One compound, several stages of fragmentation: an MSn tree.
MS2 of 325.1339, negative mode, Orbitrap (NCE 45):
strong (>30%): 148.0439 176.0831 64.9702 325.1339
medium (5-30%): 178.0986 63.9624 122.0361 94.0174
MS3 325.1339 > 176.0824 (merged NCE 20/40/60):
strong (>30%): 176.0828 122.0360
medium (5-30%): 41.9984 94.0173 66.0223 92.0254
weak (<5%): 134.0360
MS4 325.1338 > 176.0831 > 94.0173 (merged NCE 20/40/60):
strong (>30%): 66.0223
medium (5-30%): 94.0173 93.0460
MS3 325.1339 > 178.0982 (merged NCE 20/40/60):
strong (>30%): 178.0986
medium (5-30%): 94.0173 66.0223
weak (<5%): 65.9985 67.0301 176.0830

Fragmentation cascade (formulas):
C14H21N4O3S- -(C5H11NO2S)-> C9H10N3O- -(C5H8N)-> C4H2N2O-
C14H21N4O3S- -(C5H9NO2S)-> C9H12N3O-
Question: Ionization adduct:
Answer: [M-H]-
Question: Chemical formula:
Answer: C14H22N4O3S
Question: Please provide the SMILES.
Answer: O=C(c1cn[nH]c1)N1CCC(S(=O)(=O)N2CCCCC2)CC1
